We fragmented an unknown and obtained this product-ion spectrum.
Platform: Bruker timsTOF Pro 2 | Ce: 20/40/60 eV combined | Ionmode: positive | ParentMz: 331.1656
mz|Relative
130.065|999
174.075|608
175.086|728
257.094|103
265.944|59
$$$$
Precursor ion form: [M+H]+. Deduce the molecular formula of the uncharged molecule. C18H22N2O4. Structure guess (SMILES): Cc1ccc(NC(=O)CCC(=O)OC(C)(C)C)cc1-c1ncco1.
